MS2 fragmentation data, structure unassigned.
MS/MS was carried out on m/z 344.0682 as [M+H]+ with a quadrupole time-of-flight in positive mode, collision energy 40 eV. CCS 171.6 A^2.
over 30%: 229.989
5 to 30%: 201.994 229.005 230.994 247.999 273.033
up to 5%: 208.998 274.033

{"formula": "C14H12F3N3O2S", "smiles": "CC1C(=O)NCCN1C(=O)c1cccc2sc(C(F)(F)F)nc12"}
